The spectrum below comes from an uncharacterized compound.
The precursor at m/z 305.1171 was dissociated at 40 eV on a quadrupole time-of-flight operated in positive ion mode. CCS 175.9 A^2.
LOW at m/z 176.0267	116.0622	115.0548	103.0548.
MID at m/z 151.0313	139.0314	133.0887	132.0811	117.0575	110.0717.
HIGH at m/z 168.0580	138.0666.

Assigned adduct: [M+H]+. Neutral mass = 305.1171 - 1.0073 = 304.1098 Da.
Mass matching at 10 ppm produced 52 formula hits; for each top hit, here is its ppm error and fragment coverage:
C10H14F2N6O3 +0.9 ppm, 100%
C15H17ClN4O +2.4 ppm, 100%
C14H17N4O2P +3.0 ppm, 100%
C13H13FN6O2 +4.7 ppm, 100%
C8H14ClFN10 +7.5 ppm, 100%
Coverage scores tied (C15H17ClN4O, C10H14F2N6O3); formula set to C15H17ClN4O (+2.4 ppm, RDBE 9).
Proposed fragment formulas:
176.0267 C10H7ClN+, loss of C5H11N3O
168.0580 C9H11ClN+, loss of C6H7N3O
151.0313 C9H8Cl+, loss of C6H10N4O
139.0314 C8H8Cl+, loss of C7H10N4O
138.0666 C6H8N3O+, loss of C9H10ClN
133.0887 C9H11N+, loss of C6H7ClN3O
132.0811 C9H10N+, loss of C6H8ClN3O
117.0575 C8H7N+, loss of C7H11ClN3O
110.0717 C5H8N3+, loss of C10H10ClNO
Q: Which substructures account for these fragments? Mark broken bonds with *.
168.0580 *N1CCc2ccc(Cl)cc2C1
151.0313 *CCc1ccc(Cl)cc1C*
138.0666 *C(=O)Nc1cc(C)n(C)n1
133.0887 *c1ccc2c(c1)CN(*)CC2
The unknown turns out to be 7-chloro-N-(1,5-dimethyl-1H-pyrazol-3-yl)-1,2,3,4-tetrahydroisoquinoline-2-carboxamide; its formula is C15H17ClN4O and its SMILES is c1(NC(=O)N2CCc3ccc(Cl)cc3C2)cc(C)n(C)n1.
